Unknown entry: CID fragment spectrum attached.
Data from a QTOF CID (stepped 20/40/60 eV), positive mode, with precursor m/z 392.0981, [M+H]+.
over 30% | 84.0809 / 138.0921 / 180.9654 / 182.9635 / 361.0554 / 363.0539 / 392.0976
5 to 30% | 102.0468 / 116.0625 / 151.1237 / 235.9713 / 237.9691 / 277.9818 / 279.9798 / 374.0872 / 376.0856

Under [M+H]+, neutral M equals 392.0981 - 1.0073 = 391.0908 Da.
Elemental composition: C18H22BrN3O2, +3.3 ppm, RDBE 9.
Subformula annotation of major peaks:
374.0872 C18H21BrN3O+, loss of water (H2O)
361.0554 C17H18BrN2O2+, loss of methylamine (CH5N)
277.9818 C12H9BrNO2+, loss of C6H14N2
235.9713 C10H7BrNO+, loss of C8H16N2O
151.1237 C9H15N2+, loss of C9H8BrNO2
138.0921 C8H12NO+, loss of C10H11BrN2O
84.0809 C5H10N+, loss of C13H13BrN2O2
The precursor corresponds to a C18H22BrN3O2 species with structure CNCC1CCCN1C(=O)CCc1ncc(-c2ccccc2Br)o1.
